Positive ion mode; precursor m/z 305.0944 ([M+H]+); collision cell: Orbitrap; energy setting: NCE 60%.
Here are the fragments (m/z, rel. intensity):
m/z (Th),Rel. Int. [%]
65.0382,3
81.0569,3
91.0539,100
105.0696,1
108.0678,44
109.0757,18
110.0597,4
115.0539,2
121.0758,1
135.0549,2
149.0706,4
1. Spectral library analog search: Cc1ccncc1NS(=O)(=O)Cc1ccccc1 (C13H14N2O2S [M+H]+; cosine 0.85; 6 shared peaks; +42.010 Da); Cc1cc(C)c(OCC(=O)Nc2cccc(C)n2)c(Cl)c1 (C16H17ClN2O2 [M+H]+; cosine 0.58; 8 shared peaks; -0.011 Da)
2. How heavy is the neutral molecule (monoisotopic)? 304.0882
3. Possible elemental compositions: C16H9FN6 (-0.5 ppm), C8H13FN8O2S (+1.7 ppm), C15H16N2O3S (-3.4 ppm), C9H15F3N2O6 (-3.6 ppm), C15H13FN2O4 (+3.9 ppm); 28 CHNOPSFCl formulas within 5 ppm
4. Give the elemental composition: C15H16N2O3S
5. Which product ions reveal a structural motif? 91.0539 = benzyl/tropylium
6. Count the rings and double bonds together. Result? 9
7. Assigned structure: n1ccc(C)cc1NC(=O)CS(=O)(=O)Cc1ccccc1
